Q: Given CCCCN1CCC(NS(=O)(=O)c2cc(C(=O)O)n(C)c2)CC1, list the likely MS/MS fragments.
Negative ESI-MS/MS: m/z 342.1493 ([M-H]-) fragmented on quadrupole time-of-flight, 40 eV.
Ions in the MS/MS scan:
63.963 29 O2S-
80.051 47 C5H6N-
141.996 119 C5H4NO2S-
143.004 54 C5H5NO2S-
144.012 170 C5H6NO2S-
159.024 532 C5H7N2O2S-
179.154 38
185.039 139 C7H9N2O2S-
219.117 32 C9H19N2O2S-
234.198 32
242.097 41 C10H16N3O2S-
296.144 33 C14H22N3O2S-
298.161 999 C14H24N3O2S-
